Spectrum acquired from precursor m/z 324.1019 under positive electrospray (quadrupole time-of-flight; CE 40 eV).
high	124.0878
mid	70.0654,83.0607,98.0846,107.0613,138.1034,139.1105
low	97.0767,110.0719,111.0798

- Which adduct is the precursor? [M+H]+
- Monoisotopic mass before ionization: 323.0940
- Molecular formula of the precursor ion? C14H18N3O4S+
- Interpret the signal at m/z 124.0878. C6H10N3+
- From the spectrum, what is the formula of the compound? C14H17N3O4S
- Report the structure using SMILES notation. CCn1nc(C)c(NS(=O)(=O)c2ccc(C(=O)O)cc2)c1C
